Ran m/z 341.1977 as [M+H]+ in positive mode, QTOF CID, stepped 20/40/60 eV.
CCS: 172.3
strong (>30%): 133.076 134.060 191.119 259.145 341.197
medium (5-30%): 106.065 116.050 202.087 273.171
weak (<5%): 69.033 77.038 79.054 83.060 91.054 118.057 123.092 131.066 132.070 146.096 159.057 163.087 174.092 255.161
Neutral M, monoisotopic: 340.1899. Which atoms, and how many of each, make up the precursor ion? C19H25N4O2+. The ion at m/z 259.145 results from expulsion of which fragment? C4H6N2. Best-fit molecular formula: C19H24N4O2. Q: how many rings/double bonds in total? 10. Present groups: amide, benzene ring, imidazole. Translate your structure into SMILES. Cc1nccn1CCCNC(=O)c1ccccc1N(C)C(=O)C1CC1.
